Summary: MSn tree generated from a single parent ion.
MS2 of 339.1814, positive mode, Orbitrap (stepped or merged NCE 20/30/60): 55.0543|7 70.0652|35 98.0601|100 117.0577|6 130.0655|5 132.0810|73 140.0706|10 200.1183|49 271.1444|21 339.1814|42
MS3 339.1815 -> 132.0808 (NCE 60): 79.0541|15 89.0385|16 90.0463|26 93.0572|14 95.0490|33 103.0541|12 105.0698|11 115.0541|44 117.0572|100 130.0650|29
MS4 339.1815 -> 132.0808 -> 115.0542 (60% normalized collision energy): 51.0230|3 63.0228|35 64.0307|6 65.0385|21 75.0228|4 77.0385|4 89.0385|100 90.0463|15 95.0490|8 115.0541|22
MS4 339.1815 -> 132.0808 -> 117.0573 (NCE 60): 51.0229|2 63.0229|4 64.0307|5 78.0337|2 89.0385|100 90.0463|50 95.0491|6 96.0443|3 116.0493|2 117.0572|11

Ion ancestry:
C19H23N4O2+ -(C10H13N3O2)-> C9H10N+ -(H3N)-> C9H7+
C19H23N4O2+ -(C10H13N3O2)-> C9H10N+ -(CH3)-> C8H7N+
Q: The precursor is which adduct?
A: [M+H]+
Q: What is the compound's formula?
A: C19H22N4O2
Q: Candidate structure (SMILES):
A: CC(=O)N1CCC(C(=O)N2CC(n3cccn3)Cc3ccccc32)C1
